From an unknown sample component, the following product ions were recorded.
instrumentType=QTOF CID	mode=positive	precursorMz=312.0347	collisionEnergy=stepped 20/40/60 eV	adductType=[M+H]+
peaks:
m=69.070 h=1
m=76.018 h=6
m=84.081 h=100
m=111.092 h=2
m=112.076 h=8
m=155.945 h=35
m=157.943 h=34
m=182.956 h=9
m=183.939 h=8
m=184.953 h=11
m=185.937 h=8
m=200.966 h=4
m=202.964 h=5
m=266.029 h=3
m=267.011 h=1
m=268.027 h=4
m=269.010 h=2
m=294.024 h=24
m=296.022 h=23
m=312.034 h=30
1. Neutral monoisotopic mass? 311.0269
2. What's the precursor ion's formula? C12H15BrN3O2+
3. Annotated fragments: 294.024 C12H13BrN3O+; 155.945 C5H3BrN+; 84.081 C5H10N+
4. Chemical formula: C12H14BrN3O2
5. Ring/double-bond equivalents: 7
6. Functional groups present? amide, lactam, pyridine, aryl bromide
7. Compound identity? 3-bromo-N-(2-oxoazepan-3-yl)pyridine-2-carboxamide
8. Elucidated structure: C1CCCNC(=O)C1NC(=O)c1ncccc1Br
